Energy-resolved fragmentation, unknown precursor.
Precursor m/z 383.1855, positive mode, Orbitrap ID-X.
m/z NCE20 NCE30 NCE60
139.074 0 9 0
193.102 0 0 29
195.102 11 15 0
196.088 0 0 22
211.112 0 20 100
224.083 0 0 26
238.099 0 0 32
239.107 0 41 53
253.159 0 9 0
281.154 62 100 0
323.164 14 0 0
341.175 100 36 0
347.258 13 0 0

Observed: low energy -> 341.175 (C21H25O4+) base peak; high energy -> 211.112 (C15H15O+) base peak.
Adduct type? [M+H-2H2O]+. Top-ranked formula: C23H30O7. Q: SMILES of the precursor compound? COC(=O)C1(C)CCC(=O)C2(C)c3c(O)cc(C(C)C)cc3C(O)C(OC(C)=O)C12.
